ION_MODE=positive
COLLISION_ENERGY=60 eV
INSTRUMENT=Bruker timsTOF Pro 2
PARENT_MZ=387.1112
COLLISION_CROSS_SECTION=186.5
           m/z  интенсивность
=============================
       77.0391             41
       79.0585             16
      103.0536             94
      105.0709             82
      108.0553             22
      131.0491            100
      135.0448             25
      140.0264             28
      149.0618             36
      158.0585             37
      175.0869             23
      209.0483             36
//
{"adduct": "[M+H]+", "formula": "C20H19ClN2O4", "smiles": "O=C(O)c1ccc(CCC(=O)N2CCNC(=O)C2c2ccccc2Cl)cc1"}
